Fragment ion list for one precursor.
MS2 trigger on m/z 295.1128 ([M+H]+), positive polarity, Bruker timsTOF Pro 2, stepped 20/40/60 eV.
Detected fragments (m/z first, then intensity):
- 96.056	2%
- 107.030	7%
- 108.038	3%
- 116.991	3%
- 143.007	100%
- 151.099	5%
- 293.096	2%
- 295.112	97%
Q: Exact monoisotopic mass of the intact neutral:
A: 294.1048
Q: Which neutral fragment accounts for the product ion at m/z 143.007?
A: C7H12N4
Q: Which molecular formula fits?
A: C14H16ClFN4
Q: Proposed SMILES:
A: Fc1cc(Cl)ccc1CN1CCC(c2nnc[nH]2)CC1
